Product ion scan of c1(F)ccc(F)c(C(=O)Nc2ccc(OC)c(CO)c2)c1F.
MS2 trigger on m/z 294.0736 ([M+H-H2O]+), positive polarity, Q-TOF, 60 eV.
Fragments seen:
- S (above 30% of base peak): 81.0136	131.0106 [C6H2F3+]	159.0058 [C7H2F3O+]
- M (5-30%): 77.0387 [C6H5+]
- W (below 5%): 145.0267	188.0432
